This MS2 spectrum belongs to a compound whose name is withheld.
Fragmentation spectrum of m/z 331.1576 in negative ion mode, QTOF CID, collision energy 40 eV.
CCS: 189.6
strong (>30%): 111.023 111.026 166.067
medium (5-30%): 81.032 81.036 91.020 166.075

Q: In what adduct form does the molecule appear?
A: [M-H]-
Q: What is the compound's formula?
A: C17H21FN4O2
Q: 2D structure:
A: CC(C)(C)n1cc(NC(=O)NC2CCOc3ccc(F)cc32)cn1
Q: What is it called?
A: 3-(1-tert-butyl-1H-pyrazol-4-yl)-1-(6-fluoro-3,4-dihydro-2H-1-benzopyran-4-yl)urea
